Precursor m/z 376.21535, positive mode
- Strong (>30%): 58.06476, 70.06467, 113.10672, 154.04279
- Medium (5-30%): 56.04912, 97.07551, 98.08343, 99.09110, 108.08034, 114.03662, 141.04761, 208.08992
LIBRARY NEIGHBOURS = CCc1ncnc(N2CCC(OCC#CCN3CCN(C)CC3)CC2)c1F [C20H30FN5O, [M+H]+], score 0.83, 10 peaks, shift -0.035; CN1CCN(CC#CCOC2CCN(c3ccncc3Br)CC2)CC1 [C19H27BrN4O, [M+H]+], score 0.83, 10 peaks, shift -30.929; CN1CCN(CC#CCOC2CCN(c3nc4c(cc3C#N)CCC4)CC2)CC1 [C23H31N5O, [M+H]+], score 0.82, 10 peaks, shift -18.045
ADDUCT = [M+H]+
FORMULA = C19H29N5OS
SMILES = CN1CCN(CC#CCOC2CCN(c3nc(C4CC4)ns3)CC2)CC1
INSTRUMENT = Orbitrap ID-X
COLLISION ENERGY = 60% (normalized)
